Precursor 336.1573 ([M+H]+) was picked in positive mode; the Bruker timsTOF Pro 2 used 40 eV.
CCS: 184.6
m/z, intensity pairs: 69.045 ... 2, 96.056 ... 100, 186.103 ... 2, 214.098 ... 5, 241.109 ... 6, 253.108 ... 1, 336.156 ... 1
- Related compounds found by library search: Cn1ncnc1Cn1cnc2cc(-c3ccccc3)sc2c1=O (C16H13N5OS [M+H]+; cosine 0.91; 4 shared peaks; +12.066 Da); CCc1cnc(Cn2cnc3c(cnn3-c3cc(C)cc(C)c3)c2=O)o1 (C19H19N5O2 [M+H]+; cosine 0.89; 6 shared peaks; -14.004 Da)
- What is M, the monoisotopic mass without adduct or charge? 335.1495
- Formula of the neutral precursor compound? C17H17N7O
- Proposed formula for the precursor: C17H18N7O+
- MS2 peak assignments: 241.109 C13H13N4O+, 96.056 C4H6N3+
- What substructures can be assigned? benzene ring; pyrazole; pyrimidine
- Which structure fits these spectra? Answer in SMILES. c1(=O)c2cnn(-c3cc(C)cc(C)c3)c2ncn1Cc1cnn(C)n1
